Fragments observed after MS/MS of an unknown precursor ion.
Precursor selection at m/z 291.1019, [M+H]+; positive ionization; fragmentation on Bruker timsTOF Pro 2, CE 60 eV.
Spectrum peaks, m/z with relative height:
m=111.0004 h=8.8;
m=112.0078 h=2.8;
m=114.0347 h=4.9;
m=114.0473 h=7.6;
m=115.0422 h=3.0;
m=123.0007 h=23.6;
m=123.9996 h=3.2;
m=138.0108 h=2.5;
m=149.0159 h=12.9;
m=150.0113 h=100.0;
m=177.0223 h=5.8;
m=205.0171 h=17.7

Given [M+H]+, one obtains M = 291.1019 - 1.0073 = 290.0946 Da.
Accurate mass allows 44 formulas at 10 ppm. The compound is C14H15ClN4O (+4.1 ppm, 9 rings plus double bonds).
Peak-by-peak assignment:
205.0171 C10H6ClN2O+, loss of C4H10N2
177.0223 C9H6ClN2+, loss of C5H10N2O
111.0004 C6H4Cl+, loss of C8H12N4O
Portions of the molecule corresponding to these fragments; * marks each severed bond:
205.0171 *C(=O)c1cc(-c2ccc(Cl)cc2)n[nH]1
177.0223 *c1cc(-c2ccc(Cl)cc2)n[nH]1
111.0004 *c1ccc(Cl)cc1
The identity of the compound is Clc1ccc(-c2cc(C(=O)N3CCC(N)C3)[nH]n2)cc1, formula C14H15ClN4O.
